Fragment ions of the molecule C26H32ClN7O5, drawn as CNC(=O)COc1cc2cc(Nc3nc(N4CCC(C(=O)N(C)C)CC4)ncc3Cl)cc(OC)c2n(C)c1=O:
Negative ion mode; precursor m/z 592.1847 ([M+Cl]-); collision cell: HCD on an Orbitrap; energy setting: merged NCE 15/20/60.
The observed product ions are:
405.167 (61%)
441.143 (18%)
556.206 (100%) "C26H31ClN7O5-"
